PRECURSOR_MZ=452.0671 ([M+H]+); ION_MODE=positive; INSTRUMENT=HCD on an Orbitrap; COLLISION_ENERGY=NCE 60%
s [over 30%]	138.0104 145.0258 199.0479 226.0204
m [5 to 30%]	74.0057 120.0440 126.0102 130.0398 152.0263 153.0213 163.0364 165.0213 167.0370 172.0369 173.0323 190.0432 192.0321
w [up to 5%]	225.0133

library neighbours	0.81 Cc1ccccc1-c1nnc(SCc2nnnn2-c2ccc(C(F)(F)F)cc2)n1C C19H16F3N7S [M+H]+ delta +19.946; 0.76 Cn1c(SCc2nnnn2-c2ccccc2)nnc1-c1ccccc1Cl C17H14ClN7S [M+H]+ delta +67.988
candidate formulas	C18H13ClF3N7S (+1.0 ppm), C15H16F2N3O9P (+1.3 ppm), C12H21Cl2FN5O6P (+1.7 ppm), C16H9F4N9OS (+2.5 ppm); 177 CHNOPSFCl formulas within 5 ppm
formula	C18H13ClF3N7S
smiles	Cn1c(SCc2nnnn2-c2ccc(C(F)(F)F)cc2)nnc1-c1ccccc1Cl
